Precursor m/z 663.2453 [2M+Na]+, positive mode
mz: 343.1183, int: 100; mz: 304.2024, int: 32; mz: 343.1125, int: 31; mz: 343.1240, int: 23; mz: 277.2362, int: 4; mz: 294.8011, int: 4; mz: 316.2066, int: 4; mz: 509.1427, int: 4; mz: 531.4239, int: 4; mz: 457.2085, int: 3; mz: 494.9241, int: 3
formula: C15H17FN4O3
fragments: 343.1183 C15H17FN4NaO3+
instrument: Bruker timsTOF Pro 2
collision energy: 60 eV
ccs: 244.7
